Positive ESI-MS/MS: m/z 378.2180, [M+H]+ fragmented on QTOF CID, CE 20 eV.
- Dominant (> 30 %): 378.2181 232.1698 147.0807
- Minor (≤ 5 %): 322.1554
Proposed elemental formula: C23H27N3O2. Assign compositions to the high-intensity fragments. 232.1698 C15H22NO+, 147.0807 C10H11O+. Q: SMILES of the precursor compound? CCC(C)N(CCc1ccc2c(c1)CCO2)Cc1nc2ccccc2c(=O)[nH]1.
